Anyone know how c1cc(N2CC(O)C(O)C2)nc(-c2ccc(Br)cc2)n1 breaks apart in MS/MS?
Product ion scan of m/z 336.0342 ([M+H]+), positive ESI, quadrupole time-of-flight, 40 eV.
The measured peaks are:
mz & Abund & annotation \\
336.0345 & 100 & C14H15BrN3O2+ \\
292.0088 & 17 & C12H11BrN3O+ \\
318.0236 & 15 & C14H13BrN3O+ \\
263.0047 & 12 &  \\
111.0554 & 12 &  \\
261.9976 & 11 & C11H9BrN3+ \\
300.0130 & 10 & C14H11BrN3+ \\
83.0603 & 9 &  \\
274.9808 & 9 & C12H8BrN2O+ \\
70.0290 & 7 & C3H4NO+ \\
Collision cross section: 171.4
